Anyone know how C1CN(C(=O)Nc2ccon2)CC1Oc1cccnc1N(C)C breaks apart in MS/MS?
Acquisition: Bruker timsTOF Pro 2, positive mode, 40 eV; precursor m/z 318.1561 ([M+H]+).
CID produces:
strong (>30%): 139.0870
medium (5-30%): 111.0187 124.0635 208.1456
weak (<5%): 70.0650 149.0714 219.1008 234.1250
Collision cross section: 164.6
